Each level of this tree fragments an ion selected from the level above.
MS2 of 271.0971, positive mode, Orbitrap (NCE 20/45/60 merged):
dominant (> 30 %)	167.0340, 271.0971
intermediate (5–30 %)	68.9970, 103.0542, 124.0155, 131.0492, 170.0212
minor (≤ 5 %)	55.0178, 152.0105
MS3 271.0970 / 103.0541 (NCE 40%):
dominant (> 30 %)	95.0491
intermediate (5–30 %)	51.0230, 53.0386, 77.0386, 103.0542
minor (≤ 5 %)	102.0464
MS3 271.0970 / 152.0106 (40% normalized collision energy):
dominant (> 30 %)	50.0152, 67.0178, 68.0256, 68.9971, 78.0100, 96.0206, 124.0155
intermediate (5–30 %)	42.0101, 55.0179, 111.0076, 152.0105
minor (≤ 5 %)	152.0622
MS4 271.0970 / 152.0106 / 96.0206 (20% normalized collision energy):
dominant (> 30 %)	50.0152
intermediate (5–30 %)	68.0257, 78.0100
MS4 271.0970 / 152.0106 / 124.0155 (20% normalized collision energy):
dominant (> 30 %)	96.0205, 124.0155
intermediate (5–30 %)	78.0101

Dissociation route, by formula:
C16H15O4+, minus C8H8O4 gives C8H7+
C16H15O4+, minus C9H11 gives C7H4O4+, minus C2O2 gives C5H4O2+
C16H15O4+, minus C9H11 gives C7H4O4+, minus CO gives C6H4O3+
adduct: [M+H]+
formula: C16H14O4
class: Flavonoids / O-methylated flavonoids
np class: Shikimates and Phenylpropanoids; Flavonoids; Flavanones
name: Alpinetin
smiles: COc1cc(O)cc2c1C(=O)CC(c1ccccc1)O2
